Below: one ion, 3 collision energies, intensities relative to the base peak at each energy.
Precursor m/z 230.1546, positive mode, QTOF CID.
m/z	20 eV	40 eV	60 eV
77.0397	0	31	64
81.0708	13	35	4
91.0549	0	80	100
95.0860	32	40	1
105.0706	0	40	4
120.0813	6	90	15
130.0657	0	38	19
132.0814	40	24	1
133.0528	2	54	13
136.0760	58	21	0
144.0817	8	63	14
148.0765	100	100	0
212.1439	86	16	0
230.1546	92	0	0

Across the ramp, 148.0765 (C9H10NO+) is the base peak at the low end and 91.0549 (C7H7+) at the high end.
State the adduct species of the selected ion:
[M+H-NH3]+
Which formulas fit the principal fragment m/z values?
212.1439 C15H18N+; 148.0765 C9H10NO+; 144.0817 C10H10N+; 136.0760 C8H10NO+; 133.0528 C8H7NO+; 132.0814 C9H10N+; 130.0657 C9H8N+; 120.0813 C8H10N+
Which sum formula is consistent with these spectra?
C15H22N2O
Structure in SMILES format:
Cc1cccc(NCC2CCCCC2)c1C(N)=O
